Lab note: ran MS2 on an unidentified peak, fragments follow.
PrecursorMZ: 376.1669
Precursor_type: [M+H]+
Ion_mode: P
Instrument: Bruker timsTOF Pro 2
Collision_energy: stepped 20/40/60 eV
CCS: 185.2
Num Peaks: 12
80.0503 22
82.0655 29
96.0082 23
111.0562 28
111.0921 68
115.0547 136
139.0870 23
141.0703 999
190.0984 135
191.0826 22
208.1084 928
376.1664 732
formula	C22H21N3O3
smiles	c1cc(C(=O)N2CC3CN(C(=O)Cc4cccc5ccccc45)CC3C2)no1
